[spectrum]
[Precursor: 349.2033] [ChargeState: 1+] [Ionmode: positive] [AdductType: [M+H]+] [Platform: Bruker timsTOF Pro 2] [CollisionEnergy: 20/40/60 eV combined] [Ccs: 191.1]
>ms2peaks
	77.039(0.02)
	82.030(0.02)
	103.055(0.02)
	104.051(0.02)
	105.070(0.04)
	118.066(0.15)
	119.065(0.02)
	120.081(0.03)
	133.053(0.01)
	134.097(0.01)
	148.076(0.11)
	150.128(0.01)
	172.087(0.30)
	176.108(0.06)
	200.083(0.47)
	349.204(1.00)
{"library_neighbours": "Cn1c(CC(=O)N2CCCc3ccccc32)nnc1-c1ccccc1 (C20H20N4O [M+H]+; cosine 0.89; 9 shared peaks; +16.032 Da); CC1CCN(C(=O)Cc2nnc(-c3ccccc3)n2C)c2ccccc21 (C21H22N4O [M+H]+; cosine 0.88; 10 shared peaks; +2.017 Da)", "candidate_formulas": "C9H27F2N8O2P (-0.7 ppm), C11H25FN10S (-2.3 ppm), C21H24N4O (+2.9 ppm); 32 CHNOPSFCl formulas within 10 ppm", "formula": "C21H24N4O", "precursor_ion": "C21H25N4O+", "fragments": "200.083 C11H10N3O+, 172.087 C10H10N3+, 118.066 C8H8N+", "smiles": "CCN(C(=O)Cc1nnc(-c2ccccc2)n1C)c1cc(C)ccc1C", "name": "N-(2,5-dimethylphenyl)-N-ethyl-2-(4-methyl-5-phenyl-4H-1,2,4-triazol-3-yl)acetamide"}
